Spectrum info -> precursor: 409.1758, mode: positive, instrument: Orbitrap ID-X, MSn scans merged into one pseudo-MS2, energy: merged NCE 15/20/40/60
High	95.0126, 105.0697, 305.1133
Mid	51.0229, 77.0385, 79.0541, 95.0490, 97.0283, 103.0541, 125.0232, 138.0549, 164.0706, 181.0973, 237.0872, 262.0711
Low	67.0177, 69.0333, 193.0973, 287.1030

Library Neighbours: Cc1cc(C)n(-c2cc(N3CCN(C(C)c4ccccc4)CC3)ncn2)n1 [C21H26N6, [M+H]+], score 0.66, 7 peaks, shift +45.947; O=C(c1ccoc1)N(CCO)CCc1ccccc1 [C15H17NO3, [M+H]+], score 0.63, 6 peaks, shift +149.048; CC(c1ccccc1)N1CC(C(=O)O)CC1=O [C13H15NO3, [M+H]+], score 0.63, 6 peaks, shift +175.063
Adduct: [M+H]+
Formula: C23H24N2O5
Precursor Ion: C23H25N2O5+
Smiles: CC(Oc1coc(CN2CCN(C(=O)c3ccco3)CC2)cc1=O)c1ccccc1
